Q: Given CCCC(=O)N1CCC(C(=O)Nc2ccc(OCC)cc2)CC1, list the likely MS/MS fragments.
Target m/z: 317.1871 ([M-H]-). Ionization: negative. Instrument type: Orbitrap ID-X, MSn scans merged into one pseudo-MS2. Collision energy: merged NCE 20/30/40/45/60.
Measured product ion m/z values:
strong (>30%): 134.025 78.035 218.106
medium (5-30%): 106.030 317.187 247.145 288.148 41.998 44.998
weak (<5%): 107.038
